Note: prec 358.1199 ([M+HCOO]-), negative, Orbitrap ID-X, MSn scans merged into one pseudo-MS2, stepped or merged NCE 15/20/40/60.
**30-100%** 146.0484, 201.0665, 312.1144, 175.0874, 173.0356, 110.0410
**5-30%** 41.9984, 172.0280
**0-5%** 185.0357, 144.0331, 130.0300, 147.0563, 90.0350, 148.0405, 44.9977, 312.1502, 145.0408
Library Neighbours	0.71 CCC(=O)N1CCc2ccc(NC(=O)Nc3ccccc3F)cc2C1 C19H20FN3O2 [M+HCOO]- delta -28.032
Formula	C17H16FN3O2
Diagnostic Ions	41.9984 = cyanate
Smiles	CCN1C(=O)Cc2cc(NC(=O)Nc3ccc(F)cc3)ccc21
